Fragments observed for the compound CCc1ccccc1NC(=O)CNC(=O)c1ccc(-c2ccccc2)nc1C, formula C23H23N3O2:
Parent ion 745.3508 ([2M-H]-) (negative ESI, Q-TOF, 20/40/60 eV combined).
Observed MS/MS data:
120.0832:5 175.0881:3 203.0821:6 251.0828:18 372.1716:100
CCS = 276.3
